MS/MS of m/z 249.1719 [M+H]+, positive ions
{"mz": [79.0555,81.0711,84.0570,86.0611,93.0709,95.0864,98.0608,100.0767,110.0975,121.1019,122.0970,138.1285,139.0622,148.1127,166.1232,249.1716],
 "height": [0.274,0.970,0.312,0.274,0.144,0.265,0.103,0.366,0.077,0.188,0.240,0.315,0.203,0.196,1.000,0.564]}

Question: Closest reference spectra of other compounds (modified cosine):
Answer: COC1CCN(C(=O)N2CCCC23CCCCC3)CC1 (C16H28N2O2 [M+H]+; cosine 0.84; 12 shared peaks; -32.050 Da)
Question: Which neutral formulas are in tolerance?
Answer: C11H25N2O2P (-3.0 ppm), C13H20N4O (+3.7 ppm), C13H28S2 (+5.6 ppm), C10H24N4OS (-9.9 ppm); 7 CHNOPSFCl formulas within 10 ppm
Question: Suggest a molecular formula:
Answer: C13H20N4O
Question: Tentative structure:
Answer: Cn1nncc1C(=O)N1CCCC1C1CCCC1
Question: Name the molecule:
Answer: 5-(2-cyclopentylpyrrolidine-1-carbonyl)-1-methyl-1H-1,2,3-triazole
Question: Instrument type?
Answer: Bruker timsTOF Pro 2
Question: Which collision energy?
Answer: 40 eV
Question: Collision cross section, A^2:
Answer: 161.5
